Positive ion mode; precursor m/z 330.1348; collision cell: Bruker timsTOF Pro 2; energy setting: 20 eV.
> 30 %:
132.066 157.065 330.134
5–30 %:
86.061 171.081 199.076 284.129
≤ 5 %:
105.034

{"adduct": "[M+H]+", "neutral_mass": "329.1263", "candidate_formulas": "C9H24N5O4PS (-3.5 ppm), C14H15F4N5 (+3.5 ppm), C18H19NO5 (+3.6 ppm), C15H23NO5S (-6.6 ppm), C13H28ClNO2S2 (+7.7 ppm); 43 CHNOPSFCl formulas within 10 ppm", "formula": "C18H19NO5", "fragments": "199.076 C13H11O2+; 171.081 C12H11O+; 157.065 C11H9O+; 132.066 C5H10NO3+; 86.061 C4H8NO+", "groups": "carboxylic acid, amide, benzene ring, morpholine, furan", "smiles": "O=C(O)C1CN(C(=O)CCc2ccc(-c3ccccc3)o2)CCO1"}
